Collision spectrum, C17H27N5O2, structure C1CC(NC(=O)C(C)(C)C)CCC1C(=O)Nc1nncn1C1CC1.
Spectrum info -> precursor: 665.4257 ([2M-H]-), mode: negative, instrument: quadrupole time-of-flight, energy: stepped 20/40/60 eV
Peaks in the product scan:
[180.1387, 23]; [208.1342, 86]; [332.2106, 1000]
